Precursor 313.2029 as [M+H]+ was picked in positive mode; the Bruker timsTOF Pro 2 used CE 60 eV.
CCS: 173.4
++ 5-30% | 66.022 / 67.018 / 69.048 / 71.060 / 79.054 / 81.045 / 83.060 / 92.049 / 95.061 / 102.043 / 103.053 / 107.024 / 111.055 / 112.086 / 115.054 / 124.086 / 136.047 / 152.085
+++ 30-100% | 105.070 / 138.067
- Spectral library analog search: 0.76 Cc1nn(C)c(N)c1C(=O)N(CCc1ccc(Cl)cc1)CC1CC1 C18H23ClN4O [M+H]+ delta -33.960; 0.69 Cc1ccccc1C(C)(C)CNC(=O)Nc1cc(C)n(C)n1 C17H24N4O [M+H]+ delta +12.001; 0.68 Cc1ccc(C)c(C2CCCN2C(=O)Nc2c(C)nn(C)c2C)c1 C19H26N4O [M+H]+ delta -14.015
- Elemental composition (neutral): C18H24N4O
- Substructures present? secondary amine; pyridine; morpholine
- Record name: [1-(3-methylpyridin-4-yl)ethyl]({[2-(morpholin-4-yl)pyridin-3-yl]methyl})amine
- Output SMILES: Cc1cnccc1C(C)NCc1cccnc1N1CCOCC1
